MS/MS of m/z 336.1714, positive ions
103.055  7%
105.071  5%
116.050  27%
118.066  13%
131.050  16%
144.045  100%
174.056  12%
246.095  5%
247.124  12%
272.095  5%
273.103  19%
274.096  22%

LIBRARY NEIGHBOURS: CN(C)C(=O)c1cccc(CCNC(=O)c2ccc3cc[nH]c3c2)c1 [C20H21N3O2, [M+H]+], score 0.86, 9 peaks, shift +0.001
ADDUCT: [M+H]+
FORMULA: C20H21N3O2
PRECURSOR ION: C20H22N3O2+
NAME: N-{2-[3-(dimethylcarbamoyl)phenyl]ethyl}indolizine-2-carboxamide
SMILES: CN(C)C(=O)c1cccc(CCNC(=O)c2cc3ccccn3c2)c1
INSTRUMENT: Bruker timsTOF Pro 2
COLLISION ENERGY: 40 eV
CCS: 178.0
